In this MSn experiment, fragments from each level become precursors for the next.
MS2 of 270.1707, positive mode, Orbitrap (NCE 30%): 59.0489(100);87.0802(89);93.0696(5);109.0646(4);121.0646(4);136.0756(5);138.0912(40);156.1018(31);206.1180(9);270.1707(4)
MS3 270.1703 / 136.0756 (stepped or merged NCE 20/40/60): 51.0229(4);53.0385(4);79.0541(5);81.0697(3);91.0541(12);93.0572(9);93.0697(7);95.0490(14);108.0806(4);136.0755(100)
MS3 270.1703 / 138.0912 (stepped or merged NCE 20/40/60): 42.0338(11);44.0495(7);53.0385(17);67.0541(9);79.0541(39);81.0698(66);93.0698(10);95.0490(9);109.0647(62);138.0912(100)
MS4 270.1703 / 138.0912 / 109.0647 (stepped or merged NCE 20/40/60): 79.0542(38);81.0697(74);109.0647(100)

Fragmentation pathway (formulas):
C14H24NO4+, minus C6H14O3 gives C8H10NO+
C14H24NO4+, minus C6H12O3 gives C8H12NO+, minus CH3N gives C7H9O+
Question: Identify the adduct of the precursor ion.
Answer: [M+H]+
Question: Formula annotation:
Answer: C14H23NO4
Question: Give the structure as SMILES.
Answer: C(=O)(O)C1CC12CCN(C(=O)C(CC)OCC)CC2
